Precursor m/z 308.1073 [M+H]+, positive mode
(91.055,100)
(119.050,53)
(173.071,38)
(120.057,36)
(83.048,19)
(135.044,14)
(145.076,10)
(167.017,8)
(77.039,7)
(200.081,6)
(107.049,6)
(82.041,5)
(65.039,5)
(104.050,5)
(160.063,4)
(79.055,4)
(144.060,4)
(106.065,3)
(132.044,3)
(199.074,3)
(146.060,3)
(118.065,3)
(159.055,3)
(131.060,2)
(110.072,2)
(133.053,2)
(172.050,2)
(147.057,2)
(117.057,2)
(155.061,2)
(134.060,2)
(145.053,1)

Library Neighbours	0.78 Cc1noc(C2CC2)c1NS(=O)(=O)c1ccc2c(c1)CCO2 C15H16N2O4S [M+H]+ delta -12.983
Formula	C14H17N3O3S
Groups	sulfonamide; benzene ring; pyrazole
Smiles	CC(C)n1nccc1NS(=O)(=O)c1ccc2c(c1)CCO2
Instrument	Bruker timsTOF Pro 2
Collision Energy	60 eV
Ccs	171.7
